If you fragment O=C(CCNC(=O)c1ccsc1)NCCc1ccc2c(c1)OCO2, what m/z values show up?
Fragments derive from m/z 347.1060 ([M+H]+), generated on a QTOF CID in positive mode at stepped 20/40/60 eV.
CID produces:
82.9953 4 C4H3S+
91.0544 8 C7H7+
110.9902 100 C5H3OS+
119.0497 7 C8H7O+
140.0170 12 C6H6NOS+
149.0602 36 C9H9O2+
166.0867 14 C9H12NO2+
182.0275 67 C8H8NO2S+
220.0975 10 C12H14NO3+
347.1059 11 C17H19N2O4S+
